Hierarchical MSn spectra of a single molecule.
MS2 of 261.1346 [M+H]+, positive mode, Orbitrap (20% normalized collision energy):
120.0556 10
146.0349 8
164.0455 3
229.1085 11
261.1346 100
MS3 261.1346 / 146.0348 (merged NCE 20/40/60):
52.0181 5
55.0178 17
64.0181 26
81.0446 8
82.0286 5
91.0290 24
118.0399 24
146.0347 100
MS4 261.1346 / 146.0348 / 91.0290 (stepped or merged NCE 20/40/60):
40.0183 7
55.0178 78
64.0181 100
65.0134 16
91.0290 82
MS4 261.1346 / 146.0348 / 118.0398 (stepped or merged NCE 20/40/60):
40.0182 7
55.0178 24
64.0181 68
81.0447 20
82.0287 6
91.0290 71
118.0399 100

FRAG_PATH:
C13H17N4O2+, minus C6H13NO gives C7H4N3O+, minus C2HNO gives C5H3N2+
C13H17N4O2+, minus C6H13NO gives C7H4N3O+, minus CO gives C6H4N3+
What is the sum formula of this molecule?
C13H16N4O2
Candidate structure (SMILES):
C(=O)(NCC1(OC)CCC1)c1cnc2cccnn12
